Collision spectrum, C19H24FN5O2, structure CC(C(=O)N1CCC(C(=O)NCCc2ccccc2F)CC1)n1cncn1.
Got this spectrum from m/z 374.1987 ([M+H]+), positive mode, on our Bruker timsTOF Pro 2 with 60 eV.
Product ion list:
77.039;0.07(C6H5+) 80.050;0.09(C5H6N+) 82.065;1.00(C5H8N+) 84.044;0.06(C4H6NO+) 84.081;0.51(C5H10N+) 94.065;0.06(C6H8N+) 96.056;0.10(C4H6N3+) 103.054;0.33(C8H7+) 110.097;0.24(C7H12N+) 112.076;0.26(C6H10NO+) 123.061;0.64(C8H8F+) 138.092;0.26(C8H12NO+)
CCS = 181.5
